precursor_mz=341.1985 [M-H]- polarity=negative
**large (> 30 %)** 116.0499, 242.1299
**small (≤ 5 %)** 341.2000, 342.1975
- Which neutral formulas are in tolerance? C19H26N4O2 (+0.6 ppm), C19H34OS2 (+2.0 ppm), C11H30N6O4S (+2.5 ppm), C16H32F2O3S (+5.1 ppm), C12H31N4O5P (+7.5 ppm); 32 CHNOPSFCl formulas within 10 ppm
- Elemental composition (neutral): C19H26N4O2
- Any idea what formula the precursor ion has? C19H25N4O2-
- Give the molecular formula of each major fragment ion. 242.1299 C14H16N3O-; 116.0499 C8H6N-
- What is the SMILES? C1CC(NC(=O)c2cc3ccccc3[nH]2)CCN1C(=O)NC(C)(C)C
- Which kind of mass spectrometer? Bruker timsTOF Pro 2
- Which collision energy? stepped 20/40/60 eV
- CCS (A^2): 198.9
